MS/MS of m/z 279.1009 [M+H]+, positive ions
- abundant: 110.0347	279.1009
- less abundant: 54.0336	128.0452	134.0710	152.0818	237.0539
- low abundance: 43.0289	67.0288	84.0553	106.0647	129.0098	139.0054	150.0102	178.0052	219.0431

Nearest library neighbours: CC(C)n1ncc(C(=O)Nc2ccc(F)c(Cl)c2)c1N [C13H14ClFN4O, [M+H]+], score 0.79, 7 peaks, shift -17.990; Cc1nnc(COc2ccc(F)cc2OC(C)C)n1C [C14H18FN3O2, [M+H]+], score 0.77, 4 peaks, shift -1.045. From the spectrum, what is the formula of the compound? C13H15ClN4O. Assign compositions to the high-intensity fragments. 237.0539 C10H10ClN4O+, 152.0818 C7H10N3O+, 110.0347 C4H4N3O+. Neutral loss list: C3H6 (propene) to 237.0539. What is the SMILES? N(C(=O)c1cnn(C(C)C)c1N)c1ccc(Cl)cc1. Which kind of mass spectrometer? Orbitrap ID-X. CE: merged NCE 15/20/60.
